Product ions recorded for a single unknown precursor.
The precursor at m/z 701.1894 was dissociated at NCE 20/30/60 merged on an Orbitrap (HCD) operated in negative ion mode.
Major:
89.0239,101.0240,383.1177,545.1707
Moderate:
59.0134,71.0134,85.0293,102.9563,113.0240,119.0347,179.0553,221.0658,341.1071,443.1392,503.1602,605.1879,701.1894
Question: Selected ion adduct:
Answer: [M+Cl]-
Question: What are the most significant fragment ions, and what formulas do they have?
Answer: 545.1707 C20H33O17-, 503.1602 C18H31O16-, 383.1177 C14H23O12-, 101.0240 C4H5O3-, 89.0239 C3H5O3-
Question: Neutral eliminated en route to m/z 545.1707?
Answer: C4H9ClO4
Question: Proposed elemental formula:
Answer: C24H42O21
Question: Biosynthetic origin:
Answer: Carbohydrates / Saccharides
Question: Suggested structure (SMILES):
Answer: OCC1OC(OCC2OC(OCC3OC(OCC4OC(O)C(O)C(O)C4O)C(O)C(O)C3O)C(O)C(O)C2O)C(O)C(O)C1O
Question: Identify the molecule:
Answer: Isomaltotetraose
Question: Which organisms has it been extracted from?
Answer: Lentinula edodes
